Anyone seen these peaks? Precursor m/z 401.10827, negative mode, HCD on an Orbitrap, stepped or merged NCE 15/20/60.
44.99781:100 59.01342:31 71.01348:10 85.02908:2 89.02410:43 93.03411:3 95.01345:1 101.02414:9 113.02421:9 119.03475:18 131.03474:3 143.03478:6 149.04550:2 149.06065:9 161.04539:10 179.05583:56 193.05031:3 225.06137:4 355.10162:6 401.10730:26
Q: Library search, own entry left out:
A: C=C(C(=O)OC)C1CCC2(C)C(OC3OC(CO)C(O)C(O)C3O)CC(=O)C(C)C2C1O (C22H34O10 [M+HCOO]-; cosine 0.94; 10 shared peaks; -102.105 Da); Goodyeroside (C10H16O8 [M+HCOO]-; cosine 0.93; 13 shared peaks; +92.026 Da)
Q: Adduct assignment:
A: [M+HCOO]-
Q: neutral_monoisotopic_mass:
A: 356.1107
Q: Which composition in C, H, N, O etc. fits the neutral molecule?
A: C16H20O9
Q: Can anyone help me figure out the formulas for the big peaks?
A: 179.05583 C6H11O6-, 119.03475 C4H7O4-, 89.02410 C3H5O3-, 59.01342 C2H3O2-, 44.99781 CHO2-
Q: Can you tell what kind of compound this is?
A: Organooxygen compounds / Carbohydrates and carbohydrate conjugates
Q: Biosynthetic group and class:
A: Terpenoids / Monoterpenoids
Q: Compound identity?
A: Gentiopicroside
Q: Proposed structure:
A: C=CC1C2=CCOC(=O)C2=COC1OC1OC(CO)C(O)C(O)C1O
